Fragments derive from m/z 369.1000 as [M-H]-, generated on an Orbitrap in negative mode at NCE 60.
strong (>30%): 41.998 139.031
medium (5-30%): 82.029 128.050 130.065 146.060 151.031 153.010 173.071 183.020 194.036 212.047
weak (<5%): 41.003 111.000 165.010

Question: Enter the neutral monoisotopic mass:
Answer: 370.1084
Question: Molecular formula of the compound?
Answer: C20H19ClN2O3
Question: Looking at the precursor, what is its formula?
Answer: C20H18ClN2O3-
Question: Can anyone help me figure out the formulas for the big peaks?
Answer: 212.047 C10H11ClNO2-; 194.036 C10H9ClNO-; 173.071 C10H9N2O-; 146.060 C9H8NO-; 130.065 C9H8N-; 128.050 C9H6N-; 82.029 C4H4NO-; 41.998 CNO-
Question: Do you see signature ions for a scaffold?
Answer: 41.998 = cyanate
Question: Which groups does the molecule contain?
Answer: carboxylic acid, amide, benzene ring, indole, aryl chloride
Question: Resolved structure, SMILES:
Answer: O=C(O)CC(CNC(=O)Cc1c[nH]c2ccccc12)c1ccc(Cl)cc1
